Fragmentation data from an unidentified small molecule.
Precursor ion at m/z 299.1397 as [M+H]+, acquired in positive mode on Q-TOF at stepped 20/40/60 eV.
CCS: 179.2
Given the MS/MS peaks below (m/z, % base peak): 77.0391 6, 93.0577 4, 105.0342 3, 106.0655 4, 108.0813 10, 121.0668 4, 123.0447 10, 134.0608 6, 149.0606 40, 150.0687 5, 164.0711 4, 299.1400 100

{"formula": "C17H18N2O3", "smiles": "CCc1cnccc1C(=O)NCc1ccc2c(c1)OCCO2"}
